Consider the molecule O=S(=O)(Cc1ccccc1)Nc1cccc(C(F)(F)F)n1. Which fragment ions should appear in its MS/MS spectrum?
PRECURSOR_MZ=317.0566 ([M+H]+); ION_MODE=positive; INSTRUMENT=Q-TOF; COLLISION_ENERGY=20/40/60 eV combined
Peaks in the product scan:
#,m/z (Th),height,Annotation
1,65.0391,2,
2,91.0546,100,C7H7+
3,175.0483,5,
4,253.0950,13,
Ion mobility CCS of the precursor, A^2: 154.7
